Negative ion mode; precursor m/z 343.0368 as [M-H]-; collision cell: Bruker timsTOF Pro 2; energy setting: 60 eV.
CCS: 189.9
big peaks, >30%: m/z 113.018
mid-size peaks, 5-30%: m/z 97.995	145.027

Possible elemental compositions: C14H11F3N2O3S (-0.5 ppm), C12H6ClFN10 (-2.5 ppm), C10H18FN2O4PS2 (+3.2 ppm); 134 CHNOPSFCl formulas within 10 ppm. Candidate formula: C14H11F3N2O3S. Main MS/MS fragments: 145.027 C7H4F3-; 113.018 C4H5N2S-. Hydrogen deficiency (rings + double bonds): 9. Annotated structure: O=C(Cc1ccccc1C(F)(F)F)NCc1nc(C(=O)O)cs1.
